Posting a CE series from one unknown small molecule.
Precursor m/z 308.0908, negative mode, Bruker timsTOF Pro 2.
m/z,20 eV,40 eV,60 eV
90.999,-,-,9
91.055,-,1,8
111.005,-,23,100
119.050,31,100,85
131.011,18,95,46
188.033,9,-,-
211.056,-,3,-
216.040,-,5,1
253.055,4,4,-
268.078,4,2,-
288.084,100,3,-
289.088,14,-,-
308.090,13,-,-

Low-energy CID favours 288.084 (C16H12F2NO2-), whereas high-energy CID favours 111.005 (C6HF2-).
State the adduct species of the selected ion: [M-H]-
Which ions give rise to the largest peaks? 288.084 C16H12F2NO2-; 131.011 C6H2F3-; 119.050 C8H7O-; 111.005 C6HF2-
Q: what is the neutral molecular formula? C16H14F3NO2
Which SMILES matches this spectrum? CC(c1cccc(O)c1)N(C)C(=O)c1ccc(F)c(F)c1F
Compound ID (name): 2,3,4-trifluoro-N-[1-(3-hydroxyphenyl)ethyl]-N-methylbenzamide
